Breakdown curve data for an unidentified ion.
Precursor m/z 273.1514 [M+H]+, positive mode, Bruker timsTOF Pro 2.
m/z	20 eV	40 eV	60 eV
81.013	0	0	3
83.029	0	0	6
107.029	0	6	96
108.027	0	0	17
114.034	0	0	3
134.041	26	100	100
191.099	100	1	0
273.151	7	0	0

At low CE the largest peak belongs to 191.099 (C11H12FN2+); by high CE, 134.041 (C8H5FN+) is largest.
Write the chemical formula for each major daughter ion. 191.099 C11H12FN2+, 134.041 C8H5FN+, 107.029 C7H4F+
Q: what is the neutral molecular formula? C15H17FN4
Structure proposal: Cc1cnn(CC(C)NCc2cc(C#N)ccc2F)c1
